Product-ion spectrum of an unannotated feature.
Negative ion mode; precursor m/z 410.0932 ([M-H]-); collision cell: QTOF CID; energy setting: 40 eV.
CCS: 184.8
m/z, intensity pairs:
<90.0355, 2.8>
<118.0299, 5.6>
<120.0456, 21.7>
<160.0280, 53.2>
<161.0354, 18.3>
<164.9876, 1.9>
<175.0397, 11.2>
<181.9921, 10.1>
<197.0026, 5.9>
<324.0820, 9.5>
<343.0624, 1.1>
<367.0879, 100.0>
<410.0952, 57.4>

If [M-H]- is correct, the neutral compound is 410.0932 + 1.0073 = 411.1005 Da.
Accurate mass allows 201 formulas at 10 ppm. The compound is C19H17N5O4S (+0.9 ppm, 14 rings plus double bonds).
Product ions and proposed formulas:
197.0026 C7H5N2O3S-, loss of C12H11N3O
161.0354 C8H5N2O2-, loss of C11H11N3O2S
For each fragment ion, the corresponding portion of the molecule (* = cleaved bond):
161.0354 *c1ccc2[nH]c(=O)[nH]c(=O)c2c1
Taken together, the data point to N-({3-[(1H-imidazol-1-yl)methyl]phenyl}methyl)-2,4-dioxo-1,2,3,4-tetrahydroquinazoline-6-sulfonamide (C19H17N5O4S; O=c1[nH]c(=O)c2cc(S(=O)(=O)NCc3cccc(Cn4ccnc4)c3)ccc2[nH]1).
